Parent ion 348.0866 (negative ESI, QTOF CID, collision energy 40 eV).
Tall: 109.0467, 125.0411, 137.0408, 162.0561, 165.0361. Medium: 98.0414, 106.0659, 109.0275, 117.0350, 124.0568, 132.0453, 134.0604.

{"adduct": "[M-H]-", "candidate_formulas": "C15H15F4NO4 (+0.4 ppm), C10H13F2N7O5 (-2.1 ppm), C9H20FN3O8S (-4.7 ppm), C13H21ClN3O4P (-5.6 ppm); 93 CHNOPSFCl formulas within 10 ppm", "formula": "C15H15F4NO4", "fragments": "165.0361 C9H6FO2-; 162.0561 C9H8NO2-; 137.0408 C8H6FO-; 125.0411 C7H6FO-; 109.0467 C4H7F2O-", "groups": "carboxylic acid; amide; benzene ring; pyrrolidine; trifluoromethyl; aryl fluoride", "smiles": "Cc1ccc(F)c(OCC(=O)N2CCC(C(=O)O)(C(F)(F)F)C2)c1"}
